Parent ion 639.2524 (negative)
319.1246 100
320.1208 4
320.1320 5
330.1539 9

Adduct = [2M-H]-
Formula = C15H20N4O2S
Instrument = Bruker timsTOF Pro 2
Collision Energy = 20 eV
Ccs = 239.6
